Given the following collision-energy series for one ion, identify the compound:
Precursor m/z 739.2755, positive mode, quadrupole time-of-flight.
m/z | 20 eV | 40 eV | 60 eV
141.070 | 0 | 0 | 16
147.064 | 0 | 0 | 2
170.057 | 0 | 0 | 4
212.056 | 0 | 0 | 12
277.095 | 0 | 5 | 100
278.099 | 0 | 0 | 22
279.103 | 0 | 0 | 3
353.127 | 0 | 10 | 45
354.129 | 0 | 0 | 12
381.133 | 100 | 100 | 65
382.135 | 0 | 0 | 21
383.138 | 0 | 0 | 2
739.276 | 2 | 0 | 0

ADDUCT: [2M+Na]+
FRAGMENTS: 381.133 C21H18N4NaO2+, 141.070 C11H9+
FORMULA: C21H18N4O2
SMILES: O=C(CCn1nnc2ccccc2c1=O)NCc1ccc2ccccc2c1
NAME: N-[(naphthalen-2-yl)methyl]-3-(4-oxo-3,4-dihydro-1,2,3-benzotriazin-3-yl)propanamide
